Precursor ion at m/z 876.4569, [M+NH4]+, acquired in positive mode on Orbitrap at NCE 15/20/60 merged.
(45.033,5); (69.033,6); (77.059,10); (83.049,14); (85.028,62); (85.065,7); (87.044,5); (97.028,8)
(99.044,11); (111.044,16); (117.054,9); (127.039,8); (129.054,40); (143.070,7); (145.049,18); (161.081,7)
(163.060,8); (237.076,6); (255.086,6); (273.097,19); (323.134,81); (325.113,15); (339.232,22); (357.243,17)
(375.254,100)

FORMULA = C42H66O18
FRAGMENTS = 375.254 C23H35O4+; 339.232 C23H31O2+; 323.134 C13H23O9+; 129.054 C6H9O3+; 85.028 C4H5O2+
NP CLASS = Terpenoids > Steroids
SMILES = COC1C(O)C(OC2CCC3(C)C(CCC4C3CCC3(C)C(C5=CC(=O)OC5)CCC43O)C2)OC(C)C1OC1OC(COC2OC(CO)C(O)C(O)C2O)C(O)C(O)C1O
NAME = Thevetin B
